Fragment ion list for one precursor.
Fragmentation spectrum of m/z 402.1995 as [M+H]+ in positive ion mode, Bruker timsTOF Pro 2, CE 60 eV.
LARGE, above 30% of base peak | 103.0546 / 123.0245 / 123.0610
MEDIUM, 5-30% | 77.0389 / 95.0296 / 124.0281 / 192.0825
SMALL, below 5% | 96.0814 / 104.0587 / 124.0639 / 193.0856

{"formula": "C22H25F2N3O2", "smiles": "c1cc(F)ccc1C(=O)NC1CCN(CC(=O)NC(C)c2ccc(F)cc2)CC1"}
